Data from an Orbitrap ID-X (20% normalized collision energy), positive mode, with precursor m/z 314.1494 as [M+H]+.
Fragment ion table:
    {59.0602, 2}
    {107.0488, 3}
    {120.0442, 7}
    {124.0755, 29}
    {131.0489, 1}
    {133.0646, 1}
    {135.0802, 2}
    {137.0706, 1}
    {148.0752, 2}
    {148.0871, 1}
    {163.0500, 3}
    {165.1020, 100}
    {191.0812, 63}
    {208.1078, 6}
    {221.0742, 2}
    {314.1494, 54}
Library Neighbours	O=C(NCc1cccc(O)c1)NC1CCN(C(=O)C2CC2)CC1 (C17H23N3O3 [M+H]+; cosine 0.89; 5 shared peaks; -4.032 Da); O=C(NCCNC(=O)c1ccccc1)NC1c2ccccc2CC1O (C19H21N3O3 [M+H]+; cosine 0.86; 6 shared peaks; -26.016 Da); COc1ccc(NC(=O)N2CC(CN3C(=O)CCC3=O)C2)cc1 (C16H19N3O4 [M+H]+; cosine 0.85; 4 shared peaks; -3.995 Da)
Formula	C17H19N3O3
Fragments	208.1078 C10H14N3O2+, 191.0812 C10H11N2O2+, 165.1020 C9H13N2O+, 163.0500 C8H7N2O2+, 124.0755 C7H10NO+, 120.0442 C7H6NO+
Rdbe	10
Groups	methoxy; urea; benzene ring
Smiles	CCOc1ccccc1C=NNC(=O)Nc1ccc(OC)cc1
Name	(2E)-2-(2-ethoxybenzylidene)-N-(4-methoxyphenyl)hydrazinecarboxamide
